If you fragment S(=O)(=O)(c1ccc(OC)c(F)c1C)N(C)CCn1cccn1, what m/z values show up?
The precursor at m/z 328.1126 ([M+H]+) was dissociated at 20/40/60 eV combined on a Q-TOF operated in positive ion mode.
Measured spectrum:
# >30%
328.1136 [C14H19FN3O3S+]	139.0562 [C8H8FO+]	260.0759 [C11H15FNO3S+]	203.0183 [C8H8FO3S+]	188.0496	109.0453 [C7H6F+]	155.0513
# 5-30%
96.0375 [C6H5F+]	124.0323	83.0295	167.0621	91.0546 [C7H7+]	77.0388 [C6H5+]	105.0339 [C7H5O+]	124.0876
# <5%
95.0297 [C6H4F+]	123.0248 [C7H4FO+]
CCS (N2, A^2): 168.7
